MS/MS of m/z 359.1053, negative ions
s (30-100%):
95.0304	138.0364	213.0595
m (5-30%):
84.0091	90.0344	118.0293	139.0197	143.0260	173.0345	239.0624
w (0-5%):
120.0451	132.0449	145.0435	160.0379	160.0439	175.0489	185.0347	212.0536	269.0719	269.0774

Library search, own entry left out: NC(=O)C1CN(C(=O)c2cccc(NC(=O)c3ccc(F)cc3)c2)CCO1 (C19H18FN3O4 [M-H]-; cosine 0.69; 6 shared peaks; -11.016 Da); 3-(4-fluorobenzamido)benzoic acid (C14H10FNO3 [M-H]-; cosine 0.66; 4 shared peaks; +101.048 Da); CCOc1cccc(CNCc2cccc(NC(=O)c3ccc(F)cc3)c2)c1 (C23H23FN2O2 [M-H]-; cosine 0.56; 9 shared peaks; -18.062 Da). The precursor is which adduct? [M-H]-. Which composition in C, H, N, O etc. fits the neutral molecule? C18H17FN2O5. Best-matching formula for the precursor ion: C18H16FN2O5-. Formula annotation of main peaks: 239.0624 C14H8FN2O-, 212.0536 C13H7FNO-, 173.0345 C9H5N2O2-, 138.0364 C7H5FNO-, 118.0293 C7H4NO-, 95.0304 C6H4F-, 90.0344 C6H4N-, 84.0091 C3H2NO2-. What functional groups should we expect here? ester, amide, alcohol, methoxy, benzene ring, aryl fluoride. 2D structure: COC(=O)C(O)CNC(=O)c1cccc(NC(=O)c2ccc(F)cc2)c1. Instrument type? Bruker timsTOF Pro 2. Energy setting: 60 eV. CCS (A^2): 184.1.
